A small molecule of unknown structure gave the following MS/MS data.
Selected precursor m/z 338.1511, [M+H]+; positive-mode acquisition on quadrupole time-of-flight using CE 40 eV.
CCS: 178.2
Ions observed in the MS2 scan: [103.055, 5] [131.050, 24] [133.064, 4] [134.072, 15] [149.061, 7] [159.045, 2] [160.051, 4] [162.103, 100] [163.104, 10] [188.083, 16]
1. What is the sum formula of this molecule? C19H19N3O3
2. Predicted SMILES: CCn1c(NC(=O)CCc2ccccc2C(=O)O)nc2ccccc21
3. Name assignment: 2-{2-[(1-ethyl-1H-1,3-benzodiazol-2-yl)carbamoyl]ethyl}benzoic acid
